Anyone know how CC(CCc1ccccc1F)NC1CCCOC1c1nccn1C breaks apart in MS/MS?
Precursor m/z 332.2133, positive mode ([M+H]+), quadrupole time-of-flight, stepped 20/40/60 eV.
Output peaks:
# ABUNDANT
95.061, 165.103, 332.214
# LESS ABUNDANT
97.076, 109.045, 123.056, 137.072, 250.160
# LOW ABUNDANCE
81.045, 83.061, 109.077, 135.092, 137.108, 147.092, 182.129, 262.172
CCS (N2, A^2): 174.9
